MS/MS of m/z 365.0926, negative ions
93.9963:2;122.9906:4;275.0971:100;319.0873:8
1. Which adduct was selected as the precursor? [M+HCOO]-
2. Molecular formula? C14H16N4O3S
3. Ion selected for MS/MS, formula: C15H17N4O5S-
4. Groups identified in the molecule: carboxylic acid; amide; piperidine; thiophene
5. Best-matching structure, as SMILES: O=C(O)c1cn(C2CCCN(C(=O)Cc3ccsc3)C2)nn1
6. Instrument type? Orbitrap ID-X
7. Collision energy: NCE 15
